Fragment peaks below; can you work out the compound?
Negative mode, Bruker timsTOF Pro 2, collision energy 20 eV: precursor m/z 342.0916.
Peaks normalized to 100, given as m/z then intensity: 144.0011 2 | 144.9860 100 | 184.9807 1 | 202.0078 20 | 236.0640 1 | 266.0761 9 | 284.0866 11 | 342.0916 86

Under [M-H]-, neutral M equals 342.0916 + 1.0073 = 343.0989 Da.
formula_candidates=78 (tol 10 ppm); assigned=C16H19ClFNO4; error=+0.6 ppm; rdbe=7
Which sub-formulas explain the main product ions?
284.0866 C14H16ClFNO2-, loss of C2H2O2
266.0761 C14H14ClFNO-, loss of C2H4O3
202.0078 C8H6ClFNO2-, loss of C8H12O2
144.9860 C6H3ClFO-, loss of C10H15NO3
Fragments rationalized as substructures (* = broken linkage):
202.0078 *NC(=O)COc1ccc(Cl)c(F)c1
144.9860 *Oc1ccc(Cl)c(F)c1
On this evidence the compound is 2-(4-chloro-3-fluorophenoxy)-N-[(1R,3R)-3-hydroxy-7-oxaspiro[3.5]nonan-1-yl]acetamide (C16H19ClFNO4), SMILES O=C(COc1ccc(Cl)c(F)c1)NC1CC(O)C12CCOCC2.
